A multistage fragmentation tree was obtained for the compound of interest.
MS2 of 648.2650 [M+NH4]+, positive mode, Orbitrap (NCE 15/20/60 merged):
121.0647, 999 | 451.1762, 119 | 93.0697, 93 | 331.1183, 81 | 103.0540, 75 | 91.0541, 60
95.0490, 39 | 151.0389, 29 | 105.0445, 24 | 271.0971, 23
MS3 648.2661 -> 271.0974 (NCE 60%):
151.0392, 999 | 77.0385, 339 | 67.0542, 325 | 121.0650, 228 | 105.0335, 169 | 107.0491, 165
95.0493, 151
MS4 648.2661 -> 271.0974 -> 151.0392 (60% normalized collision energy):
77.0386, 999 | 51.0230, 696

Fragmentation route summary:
C32H42NO13+ -(C16H27NO9)-> C16H15O4+ -(C8H8O)-> C8H7O3+
Formula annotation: C32H38O13
Q: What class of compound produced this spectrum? Prenol lipids / Terpene glycosides
SMILES: CC=C1C(OC2OC(CO)C(O)C(O)C2O)OC=C(C(=O)OCCc2ccc(O)cc2)C1CC(=O)OCCc1ccc(O)cc1
